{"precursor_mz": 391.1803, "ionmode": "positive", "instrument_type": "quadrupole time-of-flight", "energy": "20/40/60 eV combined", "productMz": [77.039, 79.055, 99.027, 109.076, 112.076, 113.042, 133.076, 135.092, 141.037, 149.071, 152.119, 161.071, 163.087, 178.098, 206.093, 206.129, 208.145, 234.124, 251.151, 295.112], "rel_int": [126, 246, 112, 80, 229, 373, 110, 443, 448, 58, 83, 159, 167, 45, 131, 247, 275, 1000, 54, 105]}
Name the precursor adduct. [M+H]+
Which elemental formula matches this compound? C19H26N4O3S
Groups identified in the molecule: amide; lactam; alcohol; thiophene; pyrazole
Molecular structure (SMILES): CCN1C(=O)CC(C(=O)NC(CO)c2sccc2C)C1c1cnn(C)c1C
